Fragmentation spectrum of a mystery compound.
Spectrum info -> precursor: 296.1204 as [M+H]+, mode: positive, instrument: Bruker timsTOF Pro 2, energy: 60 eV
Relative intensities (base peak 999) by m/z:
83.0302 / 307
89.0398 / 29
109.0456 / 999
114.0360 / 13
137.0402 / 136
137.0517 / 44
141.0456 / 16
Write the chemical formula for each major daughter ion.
137.0402 C8H6FO+; 109.0456 C7H6F+
What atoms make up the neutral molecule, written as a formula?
C17H14FN3O
Which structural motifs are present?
amide; benzene ring; pyrazole; aryl fluoride
Deduced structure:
n1[nH]cc(NC(=O)c2ccc(F)c(C)c2)c1-c1ccccc1
